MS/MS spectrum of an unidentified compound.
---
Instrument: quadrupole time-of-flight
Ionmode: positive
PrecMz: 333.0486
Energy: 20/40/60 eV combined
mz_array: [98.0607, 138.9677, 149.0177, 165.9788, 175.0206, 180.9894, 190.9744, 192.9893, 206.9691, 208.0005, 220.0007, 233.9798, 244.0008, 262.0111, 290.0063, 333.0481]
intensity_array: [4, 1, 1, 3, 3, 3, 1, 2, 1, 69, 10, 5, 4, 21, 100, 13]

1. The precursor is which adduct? [M+H]+
2. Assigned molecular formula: C14H12N4O2S2
3. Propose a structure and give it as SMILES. CN1CC(C(=O)Nc2nc3ccc4scnc4c3s2)CC1=O
